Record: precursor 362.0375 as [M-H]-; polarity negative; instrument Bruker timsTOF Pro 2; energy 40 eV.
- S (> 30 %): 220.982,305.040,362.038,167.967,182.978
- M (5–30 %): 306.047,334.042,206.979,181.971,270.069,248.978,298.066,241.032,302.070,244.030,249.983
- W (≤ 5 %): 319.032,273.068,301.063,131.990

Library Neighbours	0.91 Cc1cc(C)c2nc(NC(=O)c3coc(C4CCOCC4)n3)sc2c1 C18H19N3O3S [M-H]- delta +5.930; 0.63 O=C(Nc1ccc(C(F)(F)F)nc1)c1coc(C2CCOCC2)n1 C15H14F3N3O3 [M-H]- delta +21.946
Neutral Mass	363.0444
Formula	C16H14ClN3O3S
Precursor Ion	C16H13ClN3O3S-
Fragments	305.040 C14H12ClN3OS-, 182.978 C7H4ClN2S-, 167.967 C7H3ClNS-
Smiles	O=C(Nc1nc2ccc(Cl)cc2s1)c1coc(C2CCOCC2)n1
Name	N-(6-chloro-1,3-benzothiazol-2-yl)-2-(oxan-4-yl)-1,3-oxazole-4-carboxamide
